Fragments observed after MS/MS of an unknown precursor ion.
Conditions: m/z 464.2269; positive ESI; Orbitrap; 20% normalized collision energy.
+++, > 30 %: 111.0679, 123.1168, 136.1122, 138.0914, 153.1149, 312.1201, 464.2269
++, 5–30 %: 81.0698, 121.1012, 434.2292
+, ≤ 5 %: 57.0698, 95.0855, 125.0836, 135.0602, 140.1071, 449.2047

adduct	[M]+
formula	C28H30F2N2O2
smiles	CC1(C)C=C(CN2CC(=Cc3ccc(F)cc3)C(=O)C(=Cc3ccc(F)cc3)C2)C(C)(C)N1O
